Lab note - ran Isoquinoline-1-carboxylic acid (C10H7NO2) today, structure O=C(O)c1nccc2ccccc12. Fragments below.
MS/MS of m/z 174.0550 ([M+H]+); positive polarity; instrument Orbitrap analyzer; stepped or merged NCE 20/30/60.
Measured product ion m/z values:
77.0383 2 (C6H5+)
91.0539 5
95.0488 9
101.0383 4
119.0488 8
128.0492 61 (C9H6N+)
146.0598 100 (C9H8NO+)
174.0551 37 (C10H8NO2+)
